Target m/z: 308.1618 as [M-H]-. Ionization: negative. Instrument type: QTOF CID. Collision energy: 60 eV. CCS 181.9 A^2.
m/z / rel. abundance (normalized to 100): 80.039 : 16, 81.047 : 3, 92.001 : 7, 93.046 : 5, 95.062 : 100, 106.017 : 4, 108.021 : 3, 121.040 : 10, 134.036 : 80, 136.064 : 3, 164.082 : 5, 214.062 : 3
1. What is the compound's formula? C15H23N3O4
2. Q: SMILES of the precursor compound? C(=O)(NC1(C(=O)O)CC(OCC)C1(C)C)c1cn(C)nc1C
